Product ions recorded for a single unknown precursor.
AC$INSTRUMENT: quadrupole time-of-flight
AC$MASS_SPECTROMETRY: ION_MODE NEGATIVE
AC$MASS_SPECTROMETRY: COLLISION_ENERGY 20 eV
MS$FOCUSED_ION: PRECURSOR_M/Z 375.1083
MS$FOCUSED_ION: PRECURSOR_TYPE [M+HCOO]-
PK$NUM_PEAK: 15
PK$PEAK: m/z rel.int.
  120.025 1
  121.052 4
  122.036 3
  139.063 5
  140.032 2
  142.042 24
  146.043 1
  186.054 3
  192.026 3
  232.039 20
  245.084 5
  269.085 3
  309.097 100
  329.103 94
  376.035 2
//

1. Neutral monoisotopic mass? 330.1104
2. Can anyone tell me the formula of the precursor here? C15H15F4N4O3-
3. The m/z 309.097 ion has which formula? C14H12F3N4O-
4. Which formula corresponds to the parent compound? C14H14F4N4O
5. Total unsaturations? 8
6. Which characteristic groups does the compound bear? urea, benzene ring, pyrazole, trifluoromethyl, aryl fluoride
7. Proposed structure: Cn1cc(NC(=O)NC(CC(F)(F)F)c2ccc(F)cc2)cn1
